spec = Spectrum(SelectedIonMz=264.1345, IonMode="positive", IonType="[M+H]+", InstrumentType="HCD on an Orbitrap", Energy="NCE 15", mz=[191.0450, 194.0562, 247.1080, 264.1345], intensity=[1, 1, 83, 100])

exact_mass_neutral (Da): 263.1270
Possible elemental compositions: C13H17N3O3 (+0.9 ppm), C11H19F2N3S (+1.7 ppm), C10H18FN3O4 (-3.5 ppm), C8H18ClN7O (+4.1 ppm), C7H18N7O2P (+4.8 ppm)
Which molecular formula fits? C13H17N3O3
Precursor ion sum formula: C13H18N3O3+
Which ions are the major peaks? 247.1080 C13H15N2O3+
Can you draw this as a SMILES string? COc1ncc(NC(=O)C2CC2(C)C)cc1C(N)=O
